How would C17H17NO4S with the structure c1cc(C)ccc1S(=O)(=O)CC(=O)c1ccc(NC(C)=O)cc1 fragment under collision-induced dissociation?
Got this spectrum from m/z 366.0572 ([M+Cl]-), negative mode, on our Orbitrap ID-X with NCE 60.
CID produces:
107.0496,100 C7H7O-
155.0163,99 C7H7O2S-
195.0111,85 C9H7O3S-
154.0085,57
63.9618,49 O2S-
134.0603,48 C8H8NO-
147.0681,48 C9H9NO-
175.0629,36 C10H9NO2-
169.0320,26 C8H9O2S-
176.0709,24 C10H10NO2-
224.1068,22
160.0394,21 C9H6NO2-
330.0800,19 C17H16NO4S-
133.0524,17 C8H7NO-
158.0602,16 C10H8NO-
92.0499,14 C6H6N-
78.9852,13 CH3O2S-
206.0958,9
270.0581,9
91.0549,8 C7H7-
